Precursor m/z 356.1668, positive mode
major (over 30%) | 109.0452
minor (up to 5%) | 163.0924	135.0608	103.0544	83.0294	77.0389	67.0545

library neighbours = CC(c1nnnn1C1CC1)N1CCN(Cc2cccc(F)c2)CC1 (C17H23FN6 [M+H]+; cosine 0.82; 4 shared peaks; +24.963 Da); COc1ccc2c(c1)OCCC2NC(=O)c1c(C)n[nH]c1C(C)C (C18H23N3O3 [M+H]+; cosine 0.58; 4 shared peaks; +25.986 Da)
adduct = [M+H]+
formula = C21H22FNO3
fragments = 109.0452 C7H6F+
groups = amide, benzene ring, aryl fluoride
smiles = O=C(NCC1COc2ccccc2O1)C1(c2cccc(F)c2)CCCC1
instrument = Bruker timsTOF Pro 2
collision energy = 60 eV
ccs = 178.7
